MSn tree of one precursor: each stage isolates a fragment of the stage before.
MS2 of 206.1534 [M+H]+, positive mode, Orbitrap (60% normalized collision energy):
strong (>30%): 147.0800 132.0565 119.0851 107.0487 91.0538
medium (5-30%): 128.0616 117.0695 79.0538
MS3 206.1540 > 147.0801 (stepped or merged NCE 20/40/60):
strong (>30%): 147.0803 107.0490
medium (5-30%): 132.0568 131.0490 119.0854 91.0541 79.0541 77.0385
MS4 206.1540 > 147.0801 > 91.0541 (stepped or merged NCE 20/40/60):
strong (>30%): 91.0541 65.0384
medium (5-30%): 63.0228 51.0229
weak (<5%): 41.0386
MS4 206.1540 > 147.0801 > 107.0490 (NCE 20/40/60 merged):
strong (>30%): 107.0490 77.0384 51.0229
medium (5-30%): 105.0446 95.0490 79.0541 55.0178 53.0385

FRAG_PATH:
C13H20NO+ -(C3H9N)-> C10H11O+ -(C3H4O)-> C7H7+
C13H20NO+ -(C3H9N)-> C10H11O+ -(C3H4)-> C7H7O+
1. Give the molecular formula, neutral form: C13H19NO
2. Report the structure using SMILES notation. CCCNC1CCc2c(O)cccc2C1
